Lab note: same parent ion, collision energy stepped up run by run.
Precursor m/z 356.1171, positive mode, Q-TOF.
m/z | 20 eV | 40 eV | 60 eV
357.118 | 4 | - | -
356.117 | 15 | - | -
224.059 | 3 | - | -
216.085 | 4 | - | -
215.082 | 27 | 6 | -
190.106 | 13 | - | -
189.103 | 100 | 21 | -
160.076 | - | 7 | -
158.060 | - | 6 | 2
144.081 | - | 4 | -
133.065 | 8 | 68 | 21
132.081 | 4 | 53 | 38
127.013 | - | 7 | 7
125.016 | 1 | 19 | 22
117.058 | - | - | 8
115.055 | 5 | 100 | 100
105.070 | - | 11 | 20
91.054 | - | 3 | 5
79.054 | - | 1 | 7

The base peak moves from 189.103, C11H13N2O+, at the lowest energy to 115.055, C9H7+, at the highest.
ADDUCT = [M+H-H2O]+
FRAGMENTS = 215.082 C12H11N2O2+, 189.103 C11H13N2O+, 133.065 C9H9O+, 132.081 C9H10N+, 125.016 C7H6Cl+, 115.055 C9H7+, 105.070 C8H9+
FORMULA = C19H20ClN3O3
SMILES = O=C(CNC(=O)NCc1ccc(Cl)cc1)NC1c2ccccc2CC1O
